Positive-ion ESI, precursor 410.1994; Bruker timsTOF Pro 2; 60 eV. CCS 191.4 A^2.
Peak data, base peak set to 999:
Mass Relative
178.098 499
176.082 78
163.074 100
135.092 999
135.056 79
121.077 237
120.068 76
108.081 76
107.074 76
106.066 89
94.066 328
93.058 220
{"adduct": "[M+H]+", "formula": "C22H24FN5O2", "smiles": "CN(C)c1ccc(CNC(=O)C2CCOC2c2cnn(-c3ccccc3F)c2)cn1"}
